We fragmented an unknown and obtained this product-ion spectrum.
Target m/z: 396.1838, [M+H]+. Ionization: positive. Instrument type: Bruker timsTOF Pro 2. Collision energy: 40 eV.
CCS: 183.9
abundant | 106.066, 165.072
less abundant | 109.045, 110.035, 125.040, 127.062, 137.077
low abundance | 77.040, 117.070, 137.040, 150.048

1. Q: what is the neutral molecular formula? C21H22FN5O2
2. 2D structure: O=C(Nc1ccn(CCc2ccncc2)n1)NC1CCCOc2cc(F)ccc21
